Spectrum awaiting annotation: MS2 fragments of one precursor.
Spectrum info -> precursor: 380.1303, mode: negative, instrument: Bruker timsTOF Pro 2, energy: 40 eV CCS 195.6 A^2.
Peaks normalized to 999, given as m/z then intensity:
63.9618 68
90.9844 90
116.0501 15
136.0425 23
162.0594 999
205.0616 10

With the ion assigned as [M+HCOO]-, the free molecule has mass 380.1303 - 44.9982 = 335.1321.
Exam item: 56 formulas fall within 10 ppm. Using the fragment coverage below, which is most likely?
C14H18FN7S -2.2 ppm, 100%
C16H21N3O3S +5.2 ppm, 100%
C14H23F2N3S2 +5.8 ppm, 100%
Both C16H21N3O3S and C14H18FN7S annotate the same product ions, yet the formula is C16H21N3O3S (+5.2 ppm, RDBE 8).
Fragments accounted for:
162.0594 C6H12NO2S-, loss of C11H10N2O3
90.9844 C2H3O2S-, loss of C15H19N3O3
63.9618 O2S-, loss of C17H22N3O3
Annotated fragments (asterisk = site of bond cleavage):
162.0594 *N1CCS(=O)(=O)CCC1C
Best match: CC1CCS(=O)(=O)CCN1C(=O)NCCc1cccc(C#N)c1 [C16H21N3O3S]
